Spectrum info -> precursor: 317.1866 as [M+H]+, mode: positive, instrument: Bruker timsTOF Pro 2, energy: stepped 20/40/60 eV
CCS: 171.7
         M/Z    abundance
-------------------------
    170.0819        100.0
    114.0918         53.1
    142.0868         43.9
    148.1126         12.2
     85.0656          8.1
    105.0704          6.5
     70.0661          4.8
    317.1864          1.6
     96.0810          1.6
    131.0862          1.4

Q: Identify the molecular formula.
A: C18H24N2O3
Q: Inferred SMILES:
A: O=C(CN1CCCCC(O)C1=O)N1CCCc2ccccc2C1
